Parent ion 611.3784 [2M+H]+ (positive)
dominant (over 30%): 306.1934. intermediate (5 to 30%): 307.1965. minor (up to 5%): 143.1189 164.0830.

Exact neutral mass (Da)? 305.1852
What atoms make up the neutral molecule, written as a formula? C15H23N5O2
Precursor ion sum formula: C30H47N10O4+
Unsaturation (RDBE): 7
In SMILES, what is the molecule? O=C(NCC(=O)N1CCCCC1)NC1CCc2[nH]cnc2C1
Proper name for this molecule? 1-[2-oxo-2-(piperidin-1-yl)ethyl]-3-(4,5,6,7-tetrahydro-1H-1,3-benzodiazol-5-yl)urea
Instrument: Bruker timsTOF Pro 2
Energy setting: 20 eV
Collision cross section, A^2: 240.2
